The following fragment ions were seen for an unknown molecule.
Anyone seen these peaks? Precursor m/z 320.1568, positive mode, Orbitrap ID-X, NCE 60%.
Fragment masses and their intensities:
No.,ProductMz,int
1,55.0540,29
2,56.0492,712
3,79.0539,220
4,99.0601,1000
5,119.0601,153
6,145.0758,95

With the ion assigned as [M+H]+, the free molecule has mass 320.1568 - 1.0073 = 319.1495.
Against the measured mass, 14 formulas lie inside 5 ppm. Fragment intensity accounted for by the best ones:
C17H19F2N3O -0.3 ppm, 100%
C20H18FN3 +3.3 ppm, 100%
C14H20F3N3O2 -3.9 ppm, 96%
C10H16F3N9 +4.5 ppm, 100%
Explained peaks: C17H19F2N3O ties C20H18FN3. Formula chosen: C17H19F2N3O (-0.3 ppm, RDBE 9).
Key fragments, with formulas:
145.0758 C9H9N2+, loss of C8H11F2NO
119.0601 C7H7N2+, loss of C10H13F2NO
99.0601 C6H8F+, loss of C11H12FN3O
79.0539 C6H7+, loss of C11H13F2N3O
56.0492 C3H6N+, loss of C14H14F2N2O
Here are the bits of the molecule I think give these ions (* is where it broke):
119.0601 *n1cnc2ccccc21
56.0492 *C1CN(*)C1
The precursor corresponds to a C17H19F2N3O species with structure O=C(C1CCC(F)(F)CC1)N1CC(n2cnc3ccccc32)C1.
